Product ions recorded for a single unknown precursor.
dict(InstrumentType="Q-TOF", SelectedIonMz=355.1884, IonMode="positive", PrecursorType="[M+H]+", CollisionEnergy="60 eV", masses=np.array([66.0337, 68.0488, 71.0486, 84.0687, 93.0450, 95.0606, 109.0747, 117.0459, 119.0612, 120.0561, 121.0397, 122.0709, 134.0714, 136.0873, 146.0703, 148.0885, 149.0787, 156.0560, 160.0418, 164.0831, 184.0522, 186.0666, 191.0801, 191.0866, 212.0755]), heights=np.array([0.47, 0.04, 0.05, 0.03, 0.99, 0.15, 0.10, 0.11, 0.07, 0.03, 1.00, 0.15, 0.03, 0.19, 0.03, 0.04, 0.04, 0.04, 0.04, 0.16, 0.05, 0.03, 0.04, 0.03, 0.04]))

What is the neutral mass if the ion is [M+H]+? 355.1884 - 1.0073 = 354.1811 Da.
10 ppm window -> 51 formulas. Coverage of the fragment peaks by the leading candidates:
C15H23FN6O3 -1.3 ppm, 93%
C18H22N6O2 +2.0 ppm, 96%
C16H27N4O3P -2.7 ppm, 92%
C13H23ClN10 +4.4 ppm, 91%
C15H26N6O2S -7.5 ppm, 94%
C18H22N6O2 is favoured by the fragmentation data (+2.0 ppm; RDBE 11).
What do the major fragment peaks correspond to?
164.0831 C8H10N3O+, loss of C10H13N3O
136.0873 C7H10N3+, loss of C11H13N3O2
121.0397 C6H5N2O+, loss of C12H18N4O
93.0450 C5H5N2+, loss of C13H18N4O2
66.0337 C4H4N+, loss of C14H19N5O2
Substructure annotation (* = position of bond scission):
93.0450 *Nc1cc(*)ccn1
Result: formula C18H22N6O2, SMILES c1(C(=O)N2CCN(c3cnccn3)CC2)ccnc(NC(=O)C(C)C)c1
